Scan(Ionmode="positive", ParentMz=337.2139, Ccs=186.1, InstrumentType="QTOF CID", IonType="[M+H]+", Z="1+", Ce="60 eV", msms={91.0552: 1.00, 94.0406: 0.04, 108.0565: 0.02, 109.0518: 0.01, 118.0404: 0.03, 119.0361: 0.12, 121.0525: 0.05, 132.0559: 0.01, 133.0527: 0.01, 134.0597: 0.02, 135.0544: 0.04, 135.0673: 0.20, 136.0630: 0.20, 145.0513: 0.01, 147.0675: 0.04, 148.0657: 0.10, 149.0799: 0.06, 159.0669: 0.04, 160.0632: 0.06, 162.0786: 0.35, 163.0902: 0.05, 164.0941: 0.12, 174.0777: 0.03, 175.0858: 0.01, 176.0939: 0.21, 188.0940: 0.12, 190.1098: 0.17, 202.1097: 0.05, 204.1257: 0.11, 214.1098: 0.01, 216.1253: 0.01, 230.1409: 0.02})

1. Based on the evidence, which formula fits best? C19H24N6
2. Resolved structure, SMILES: CCn1cnc2c(N3CCN(Cc4ccccc4)CC3C)ncnc21
3. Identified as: 6-[(2R)-4-benzyl-2-methylpiperazin-1-yl]-9-ethyl-9H-purine
